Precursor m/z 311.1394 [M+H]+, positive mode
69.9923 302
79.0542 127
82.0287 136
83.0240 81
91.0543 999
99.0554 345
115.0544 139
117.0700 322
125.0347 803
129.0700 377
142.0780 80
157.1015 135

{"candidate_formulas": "C18H18N2O3 (+1.2 ppm), C10H19F5N2O3 (+1.7 ppm), C6H18F4N8S (+3.2 ppm); 21 CHNOPSFCl formulas within 5 ppm", "formula": "C18H18N2O3", "fragments": "129.0700 C10H9+, 125.0347 C5H5N2O2+, 117.0700 C9H9+, 99.0554 C4H7N2O+, 91.0543 C7H7+", "smiles": "Cc1cc(N2C(=O)C3CCC(c4ccccc4)CC3C2=O)no1", "instrument": "Orbitrap ID-X", "collision_energy": "NCE 60%"}
